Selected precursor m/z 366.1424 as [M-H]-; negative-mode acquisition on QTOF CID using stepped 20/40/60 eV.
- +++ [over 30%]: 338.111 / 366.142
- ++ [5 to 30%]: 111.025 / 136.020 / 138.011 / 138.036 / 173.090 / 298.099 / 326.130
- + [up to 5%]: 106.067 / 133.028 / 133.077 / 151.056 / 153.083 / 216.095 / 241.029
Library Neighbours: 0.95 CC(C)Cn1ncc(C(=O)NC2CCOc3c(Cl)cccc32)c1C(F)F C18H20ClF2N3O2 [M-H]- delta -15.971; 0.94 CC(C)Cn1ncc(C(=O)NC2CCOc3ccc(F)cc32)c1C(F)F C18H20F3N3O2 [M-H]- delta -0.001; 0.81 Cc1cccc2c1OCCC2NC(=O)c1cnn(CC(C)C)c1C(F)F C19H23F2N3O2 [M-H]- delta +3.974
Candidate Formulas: C16H31ClNO2PS (-1.3 ppm), C18H20F3N3O2 (-3.0 ppm), C10H19F2N9O4 (-8.5 ppm); 75 CHNOPSFCl formulas within 10 ppm
Formula: C18H20F3N3O2
Fragments: 338.111 C16H15F3N3O2-, 326.130 C18H17FN3O2-, 298.099 C16H13FN3O2-, 173.090 C8H11F2N2-, 138.036 C7H5FNO-, 138.011 C5HFN3O-, 136.020 C7H3FNO-, 111.025 C6H4FO-
Rdbe: 9
Smiles: CC(C)Cn1ncc(C(=O)NC2CCOc3c(F)cccc32)c1C(F)F
Name: 5-(difluoromethyl)-N-(8-fluoro-3,4-dihydro-2H-1-benzopyran-4-yl)-1-(2-methylpropyl)-1H-pyrazole-4-carboxamide
